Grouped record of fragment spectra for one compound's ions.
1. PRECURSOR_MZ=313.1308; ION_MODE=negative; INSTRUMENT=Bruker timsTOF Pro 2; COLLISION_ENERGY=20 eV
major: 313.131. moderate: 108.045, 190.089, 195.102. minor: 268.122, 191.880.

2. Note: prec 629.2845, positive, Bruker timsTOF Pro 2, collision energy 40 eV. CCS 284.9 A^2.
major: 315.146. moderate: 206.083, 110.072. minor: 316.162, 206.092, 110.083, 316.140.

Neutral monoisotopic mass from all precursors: 314.1381 from 313.1308 as [M-H]-; 314.1386 from 629.2845 as [2M+H]+.
{"formula": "C16H18N4O3", "fragments": "from the [M-H]- precursor, 190.089 C11H12NO2-; 108.045 C6H6NO-", "name": "N-(3-hydroxyphenyl)-1-(1-methyl-1H-pyrazol-4-yl)-6-oxopiperidine-3-carboxamide", "smiles": "Cn1cc(N2CC(C(=O)Nc3cccc(O)c3)CCC2=O)cn1"}
